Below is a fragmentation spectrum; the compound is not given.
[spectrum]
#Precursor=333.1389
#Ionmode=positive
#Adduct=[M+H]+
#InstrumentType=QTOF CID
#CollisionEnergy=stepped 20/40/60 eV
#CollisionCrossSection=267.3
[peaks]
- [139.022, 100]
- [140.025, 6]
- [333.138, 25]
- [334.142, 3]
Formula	C16H20N4O2S
Groups	amide; methoxy; piperazine; thiophene; pyrimidine
Smiles	COc1ccnc(N2CCN(C(=O)c3cc(C)c(C)s3)CC2)n1
Name	2-[4-(4,5-dimethylthiophene-2-carbonyl)piperazin-1-yl]-4-methoxypyrimidine
